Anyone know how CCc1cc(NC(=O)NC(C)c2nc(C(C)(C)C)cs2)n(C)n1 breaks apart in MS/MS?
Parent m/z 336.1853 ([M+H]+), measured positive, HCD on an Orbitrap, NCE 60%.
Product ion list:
81.0447 2
96.0556 5
124.0505 57
137.0584 2
142.0686 2
152.0818 100
153.0606 16
168.0842 72
